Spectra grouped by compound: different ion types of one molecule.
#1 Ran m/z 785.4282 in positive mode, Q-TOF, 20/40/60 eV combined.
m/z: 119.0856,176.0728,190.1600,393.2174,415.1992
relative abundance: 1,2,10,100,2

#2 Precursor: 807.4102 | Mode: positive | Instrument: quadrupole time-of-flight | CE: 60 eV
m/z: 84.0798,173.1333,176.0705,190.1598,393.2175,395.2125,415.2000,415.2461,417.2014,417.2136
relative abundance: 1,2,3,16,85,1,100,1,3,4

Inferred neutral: 392.2105 from 785.4282 as [2M+H]+, 392.2105 from 807.4102 as [2M+Na]+
Molecular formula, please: C24H28N2O3. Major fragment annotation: from the [2M+H]+ precursor, 393.2174 C24H29N2O3+; 190.1600 C13H20N+. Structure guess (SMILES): CCc1ccc(C2CCCN(C(=O)Cc3ccc(N4CCOC4=O)cc3)C2)cc1.
